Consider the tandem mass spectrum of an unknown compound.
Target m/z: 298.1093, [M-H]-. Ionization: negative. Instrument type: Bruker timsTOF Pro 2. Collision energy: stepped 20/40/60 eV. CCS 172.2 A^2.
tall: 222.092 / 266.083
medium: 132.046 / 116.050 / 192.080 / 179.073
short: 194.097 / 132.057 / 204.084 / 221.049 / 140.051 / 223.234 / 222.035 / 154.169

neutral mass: 299.1158
precursor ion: C17H16NO4-
fragments: 266.083 C16H12NO3-; 222.092 C15H12NO-; 204.084 C15H10N-; 194.097 C14H12N-; 132.057 C9H8O-; 132.046 C8H6NO-; 116.050 C8H6N-
neutral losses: CH4O (methanol) to 266.083
formula: C17H17NO4
rdbe: 10
groups: ester; amide; methoxy; benzene ring; furan
smiles: COC(=O)Cc1ccccc1NC(=O)c1ccoc1C1CC1
name: methyl 2-[2-(2-cyclopropylfuran-3-amido)phenyl]acetate
